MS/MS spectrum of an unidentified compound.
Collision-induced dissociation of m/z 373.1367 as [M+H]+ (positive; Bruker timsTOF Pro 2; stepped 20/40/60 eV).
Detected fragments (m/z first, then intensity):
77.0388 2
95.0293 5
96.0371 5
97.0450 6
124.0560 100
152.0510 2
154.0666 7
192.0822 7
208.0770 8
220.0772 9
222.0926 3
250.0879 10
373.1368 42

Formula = C20H18F2N2O3
Smiles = O=C1CCC(C(=O)N2CCOc3cccc(F)c32)CN1c1cccc(F)c1
Name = 5-(5-fluoro-3,4-dihydro-2H-1,4-benzoxazine-4-carbonyl)-1-(3-fluorophenyl)piperidin-2-one
